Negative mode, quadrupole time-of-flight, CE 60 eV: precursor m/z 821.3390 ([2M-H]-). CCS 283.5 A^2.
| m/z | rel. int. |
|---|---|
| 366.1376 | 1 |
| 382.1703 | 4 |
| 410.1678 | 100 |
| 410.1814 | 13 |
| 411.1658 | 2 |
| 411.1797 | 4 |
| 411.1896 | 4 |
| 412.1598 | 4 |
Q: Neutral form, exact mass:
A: 411.1729
Q: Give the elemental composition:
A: C21H25N5O2S
